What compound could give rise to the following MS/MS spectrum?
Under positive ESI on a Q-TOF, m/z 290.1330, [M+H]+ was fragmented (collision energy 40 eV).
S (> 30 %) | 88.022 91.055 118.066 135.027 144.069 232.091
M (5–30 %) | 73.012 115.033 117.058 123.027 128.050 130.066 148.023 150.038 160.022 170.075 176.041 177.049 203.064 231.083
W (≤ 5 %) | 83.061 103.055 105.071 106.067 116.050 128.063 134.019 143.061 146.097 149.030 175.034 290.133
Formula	C15H19N3OS
Smiles	CCc1nsc(N2CC(c3ccccc3)OCC2C)n1
